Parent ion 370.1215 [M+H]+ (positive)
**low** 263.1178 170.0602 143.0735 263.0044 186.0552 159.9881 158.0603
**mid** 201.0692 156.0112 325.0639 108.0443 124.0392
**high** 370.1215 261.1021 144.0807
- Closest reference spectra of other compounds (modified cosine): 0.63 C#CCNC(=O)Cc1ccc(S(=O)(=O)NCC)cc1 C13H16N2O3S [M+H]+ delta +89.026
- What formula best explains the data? C19H19N3O3S
- Rings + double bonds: 12
- What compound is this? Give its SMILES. CCNS(=O)(=O)c1ccc(NC(=O)Nc2cccc3ccccc23)cc1
- Instrument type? Orbitrap ID-X
- Energy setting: 20% (normalized)
